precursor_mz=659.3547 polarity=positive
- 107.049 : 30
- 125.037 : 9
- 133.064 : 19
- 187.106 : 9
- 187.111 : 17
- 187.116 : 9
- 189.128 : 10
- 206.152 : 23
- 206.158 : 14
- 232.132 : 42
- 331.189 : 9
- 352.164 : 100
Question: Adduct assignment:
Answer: [2M+H]+
Question: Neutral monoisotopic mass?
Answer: 329.1739
Question: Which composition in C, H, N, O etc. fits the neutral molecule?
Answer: C18H23N3O3
Question: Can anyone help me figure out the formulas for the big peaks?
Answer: 232.132 C14H18NO2+; 206.152 C13H20NO+; 107.049 C7H7O+
Question: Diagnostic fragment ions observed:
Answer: 107.049 = hydroxybenzyl
Question: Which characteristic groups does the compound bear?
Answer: phenol; urea; benzene ring; piperidine
Question: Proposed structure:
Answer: Cc1cc(NC(=O)N2CCC(CCc3ccc(O)cc3)CC2)on1
Question: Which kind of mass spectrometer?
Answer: Bruker timsTOF Pro 2
Question: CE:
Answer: 60 eV
Question: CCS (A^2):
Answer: 253.4
